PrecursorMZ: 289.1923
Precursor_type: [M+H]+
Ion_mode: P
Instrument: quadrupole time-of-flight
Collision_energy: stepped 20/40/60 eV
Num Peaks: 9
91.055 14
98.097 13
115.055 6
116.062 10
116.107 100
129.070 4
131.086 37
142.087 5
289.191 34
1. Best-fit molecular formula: C17H24N2O2
2. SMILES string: CC1CCN(C(=O)NCc2ccc3c(c2)CCC3)C1CO
3. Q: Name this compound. N-[(2,3-dihydro-1H-inden-5-yl)methyl]-2-(hydroxymethyl)-3-methylpyrrolidine-1-carboxamide
